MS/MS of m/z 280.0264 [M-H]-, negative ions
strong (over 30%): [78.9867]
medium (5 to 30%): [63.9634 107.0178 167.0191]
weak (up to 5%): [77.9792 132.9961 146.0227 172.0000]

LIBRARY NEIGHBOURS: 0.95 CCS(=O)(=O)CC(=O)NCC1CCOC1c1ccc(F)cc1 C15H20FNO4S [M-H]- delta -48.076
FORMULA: C10H10F3NO3S
FRAGMENTS: 132.9961 C4H5O3S-, 107.0178 C3H7O2S-, 78.9867 CH3O2S-, 63.9634 O2S-
SMILES: c1(NC(=O)CS(=O)(=O)CC)ccc(F)c(F)c1F
INSTRUMENT: Bruker timsTOF Pro 2
COLLISION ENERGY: 40 eV
CCS: 152.5
